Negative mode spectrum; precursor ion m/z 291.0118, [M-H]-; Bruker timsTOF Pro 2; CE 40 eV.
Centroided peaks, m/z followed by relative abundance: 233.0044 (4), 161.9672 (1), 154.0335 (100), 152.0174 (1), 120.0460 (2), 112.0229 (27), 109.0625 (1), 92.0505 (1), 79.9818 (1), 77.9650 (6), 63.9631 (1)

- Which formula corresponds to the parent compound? C9H12N2O5S2
- Structure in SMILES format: CC(=O)NCc1ccc(S(=O)(=O)NCC(=O)O)s1
